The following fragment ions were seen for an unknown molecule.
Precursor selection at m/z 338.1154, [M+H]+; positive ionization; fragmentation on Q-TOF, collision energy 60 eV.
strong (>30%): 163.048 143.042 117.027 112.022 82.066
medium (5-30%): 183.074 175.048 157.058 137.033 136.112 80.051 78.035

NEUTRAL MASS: 337.1072
PRECURSOR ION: C13H19F3N3O2S+
FRAGMENTS: 175.048 C7H6F3N2+, 163.048 C6H6F3N2+, 137.033 C4H4F3N2+, 82.066 C5H8N+
FORMULA: C13H18F3N3O2S
RDBE: 5
GROUPS: sulfonamide; piperidine; imidazole; trifluoromethyl
NAME: 1-[(1-methylcyclopropyl)sulfonyl]-4-[5-(trifluoromethyl)-1H-imidazol-2-yl]piperidine
SMILES: CC1(S(=O)(=O)N2CCC(c3ncc(C(F)(F)F)[nH]3)CC2)CC1
